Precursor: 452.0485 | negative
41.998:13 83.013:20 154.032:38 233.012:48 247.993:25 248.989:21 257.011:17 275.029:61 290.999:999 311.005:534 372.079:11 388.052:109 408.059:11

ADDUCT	[M-H]-
CANDIDATE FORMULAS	C23H11F4N3OS (-0.3 ppm), C19H17ClFN3O5S (-0.8 ppm), C25H12ClF4NO (+3.1 ppm), C18H16ClN3O9 (-3.8 ppm); 184 CHNOPSFCl formulas within 5 ppm
FORMULA	C19H17ClFN3O5S
PRECURSOR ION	C19H16ClFN3O5S-
FRAGMENTS	388.052 C18H15ClN3O3S-; 290.999 C13H8ClN2O2S-; 233.012 C11H6ClN2O2-; 154.032 C7H8NOS-
CLASS	Carboxylic acids and derivatives / Amino acids, peptides, and analogues
SMILES	Cc1onc(-c2c(F)cccc2Cl)c1C(=O)NC1C(=O)N2C1SC(C)(C)C2C(=O)O
NAME	Flucloxacillin
INSTRUMENT	Orbitrap ID-X
COLLISION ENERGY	NCE 20
